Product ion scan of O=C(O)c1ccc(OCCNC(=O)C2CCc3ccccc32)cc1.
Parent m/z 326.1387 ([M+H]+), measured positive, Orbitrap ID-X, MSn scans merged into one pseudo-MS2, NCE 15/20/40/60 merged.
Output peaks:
**W (≤ 5 %)** 89.0385, 111.0440
**M (5–30 %)** 44.0495, 65.0385, 72.0442, 91.0542, 115.0542, 164.0706, 182.0812, 326.1389
**S (> 30 %)** 117.0697, 121.0284, 188.1070
